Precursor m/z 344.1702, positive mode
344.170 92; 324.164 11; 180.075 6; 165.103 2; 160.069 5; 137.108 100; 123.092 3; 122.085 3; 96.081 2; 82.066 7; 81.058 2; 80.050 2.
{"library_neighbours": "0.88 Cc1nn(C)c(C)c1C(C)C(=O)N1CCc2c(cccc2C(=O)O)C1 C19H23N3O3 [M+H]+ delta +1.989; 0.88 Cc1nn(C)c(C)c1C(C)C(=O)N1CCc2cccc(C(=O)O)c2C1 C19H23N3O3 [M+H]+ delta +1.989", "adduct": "[M+H]+", "candidate_formulas": "C15H20F3N5O (+2.7 ppm), C15H28F3NS2 (+4.1 ppm), C16H26ClN3O3 (-9.8 ppm); 41 CHNOPSFCl formulas within 10 ppm", "formula": "C15H20F3N5O", "smiles": "Cc1nn(C)c(C)c1C(C)C(=O)Nc1c(C)c(C(F)(F)F)nn1C", "instrument": "Bruker timsTOF Pro 2", "collision_energy": "stepped 20/40/60 eV", "ccs": "172.3"}
